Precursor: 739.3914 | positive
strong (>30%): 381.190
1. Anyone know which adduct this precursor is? [2M+Na]+
2. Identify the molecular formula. C19H26N4O3
3. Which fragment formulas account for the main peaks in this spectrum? 381.190 C19H26N4NaO3+
4. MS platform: Bruker timsTOF Pro 2
5. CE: 20/40/60 eV combined
6. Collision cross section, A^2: 257.6
